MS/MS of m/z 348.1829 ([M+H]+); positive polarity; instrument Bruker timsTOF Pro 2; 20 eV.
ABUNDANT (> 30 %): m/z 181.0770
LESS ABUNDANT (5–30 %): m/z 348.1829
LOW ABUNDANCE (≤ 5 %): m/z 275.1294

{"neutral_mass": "347.1746", "formula": "C20H21N5O", "fragments": "181.0770 C12H9N2+", "groups": "secondary amine; benzene ring; pyrazole; alkyne", "smiles": "Cn1nccc1C1OCCC1NCc1ccc(C#Cc2cn[nH]c2)cc1", "name": "(2S,3S)-2-(1-methyl-1H-pyrazol-5-yl)-N-({4-[2-(1H-pyrazol-4-yl)ethynyl]phenyl}methyl)oxolan-3-amine"}
